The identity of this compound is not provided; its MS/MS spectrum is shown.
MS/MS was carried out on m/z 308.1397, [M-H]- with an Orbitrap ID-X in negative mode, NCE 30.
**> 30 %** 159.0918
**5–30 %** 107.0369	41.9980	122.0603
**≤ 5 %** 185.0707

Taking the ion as [M-H]-, the neutral mass is 308.1397 + 1.0073 = 309.1470 Da.
The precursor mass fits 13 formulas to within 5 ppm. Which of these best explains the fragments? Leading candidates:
C8H17F2N9O2 -1.1 ppm, 100%
C18H19N3O2 -2.4 ppm, 100%
C11H16FN9O +2.6 ppm, 100%
C9H21FN7O2P -2.8 ppm, 100%
Candidate C18H19N3O2 preferred (-2.4 ppm, RDBE 11); candidates such as C8H17F2N9O2 achieve the same coverage only with more heteroatom kinds.
Consistent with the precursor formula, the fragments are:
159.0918 C10H11N2-, loss of C8H7NO2
122.0603 C7H8NO-, loss of C11H10N2O
107.0369 C6H5NO-, loss of C12H13N2O
41.9980 CNO-, loss of C17H18N2O; cyanate
Matched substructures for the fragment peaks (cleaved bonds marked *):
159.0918 *NCCc1c[nH]c2ccccc12
122.0603 *Nc1ccccc1OC
107.0369 *Nc1ccccc1O*
What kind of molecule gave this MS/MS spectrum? Benzenoids / Benzene and substituted derivatives
Record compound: 1-[2-(1H-indol-3-yl)ethyl]-3-(2-methoxyphenyl)urea [C18H19N3O2] COc1ccccc1NC(=O)NCCc1c[nH]c2ccccc12
